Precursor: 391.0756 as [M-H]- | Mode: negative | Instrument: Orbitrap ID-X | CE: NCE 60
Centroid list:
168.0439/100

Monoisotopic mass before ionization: 392.0831. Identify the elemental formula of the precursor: C21H15N2O4S-. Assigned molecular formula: C21H16N2O4S. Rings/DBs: 15. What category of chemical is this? Organoheterocyclic compounds > Thienopyrimidines. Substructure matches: carboxylic acid; benzene ring; furan; thiophene; pyrimidine. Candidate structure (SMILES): c1(C(=O)O)cccc(-c2ccc(-c3nc4sc5c(c4c(=O)[nH]3)CCCC5)o2)c1.
